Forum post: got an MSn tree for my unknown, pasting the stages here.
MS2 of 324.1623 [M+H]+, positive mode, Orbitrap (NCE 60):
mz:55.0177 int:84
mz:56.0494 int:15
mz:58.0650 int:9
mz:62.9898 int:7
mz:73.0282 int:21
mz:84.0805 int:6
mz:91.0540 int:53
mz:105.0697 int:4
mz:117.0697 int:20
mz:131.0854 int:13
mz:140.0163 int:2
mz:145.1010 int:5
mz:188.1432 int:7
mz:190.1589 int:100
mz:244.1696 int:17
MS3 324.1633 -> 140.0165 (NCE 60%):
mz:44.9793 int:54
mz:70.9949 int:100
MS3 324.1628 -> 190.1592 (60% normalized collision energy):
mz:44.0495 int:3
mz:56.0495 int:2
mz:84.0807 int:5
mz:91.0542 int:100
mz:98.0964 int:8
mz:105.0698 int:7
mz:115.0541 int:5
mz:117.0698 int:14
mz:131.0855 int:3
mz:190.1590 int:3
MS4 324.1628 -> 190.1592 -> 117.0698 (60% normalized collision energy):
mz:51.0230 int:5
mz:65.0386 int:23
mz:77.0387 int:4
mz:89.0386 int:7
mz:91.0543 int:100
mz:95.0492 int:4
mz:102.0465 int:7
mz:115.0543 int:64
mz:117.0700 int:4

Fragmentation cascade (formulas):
C17H26NO3S+ -(C11H20O2)-> C6H6NOS+
C17H26NO3S+ -(C4H6O3S)-> C13H20N+ -(C4H11N)-> C9H9+
1. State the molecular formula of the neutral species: C17H25NO3S
2. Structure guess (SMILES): CS(=O)(=O)CCC(=O)N1CCC(CCc2ccccc2)CC1
